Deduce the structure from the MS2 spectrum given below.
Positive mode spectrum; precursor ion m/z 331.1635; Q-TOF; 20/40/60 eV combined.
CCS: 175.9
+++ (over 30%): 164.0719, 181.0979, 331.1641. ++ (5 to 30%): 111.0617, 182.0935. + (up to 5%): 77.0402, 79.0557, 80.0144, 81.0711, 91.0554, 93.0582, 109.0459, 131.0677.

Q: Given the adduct [M+H]+, what is the neutral mass? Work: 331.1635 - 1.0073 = 330.1562 Da.
Only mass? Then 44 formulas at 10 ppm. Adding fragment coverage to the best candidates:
C11H19FN8O3 -0.6 ppm, 100%
C16H21F3N2O2 +2.2 ppm, 100%
C11H24F2N4O3S +7.6 ppm, 100%
Fragments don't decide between C16H21F3N2O2 and C11H19FN8O3 here. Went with C16H21F3N2O2 (+2.2 ppm, RDBE 6).
Sub-formulas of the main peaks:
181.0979 C9H13N2O2+, loss of C7H9F3
164.0719 C9H10NO2+, loss of C7H12F3N
131.0677 C7H9F2+, loss of C9H13FN2O2
Fragment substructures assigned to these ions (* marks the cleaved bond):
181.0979 *NC(=O)c1noc2c1CCCCC2
164.0719 *C(=O)c1noc2c1CCCCC2
Identification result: N-[3-(trifluoromethyl)cyclohexyl]-4H,5H,6H,7H,8H-cyclohepta[d][1,2]oxazole-3-carboxamide (C16H21F3N2O2) with SMILES O=C(NC1CCCC(C(F)(F)F)C1)c1noc2c1CCCCC2.
